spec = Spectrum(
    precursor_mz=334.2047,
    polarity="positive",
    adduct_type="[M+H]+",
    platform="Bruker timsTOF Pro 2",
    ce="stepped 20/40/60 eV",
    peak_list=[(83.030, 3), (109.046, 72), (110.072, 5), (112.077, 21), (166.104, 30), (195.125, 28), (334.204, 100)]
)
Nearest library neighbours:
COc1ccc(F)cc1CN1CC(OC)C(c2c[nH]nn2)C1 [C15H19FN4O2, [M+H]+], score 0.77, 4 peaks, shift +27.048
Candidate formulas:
C17H24FN5O (+2.8 ppm), C14H28FN5OS (-7.3 ppm), C12H27N7O2S (+8.2 ppm); 17 CHNOPSFCl formulas within 10 ppm
Write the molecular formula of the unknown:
C17H24FN5O
What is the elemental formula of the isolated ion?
C17H25FN5O+
Major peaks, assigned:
195.125 C9H15N4O+; 166.104 C10H13FN+; 112.077 C6H10NO+; 109.046 C7H6F+
Best-matching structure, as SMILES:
O1CCN(CCN(C)Cc2ccc(F)cc2)CC1c1nncn1C
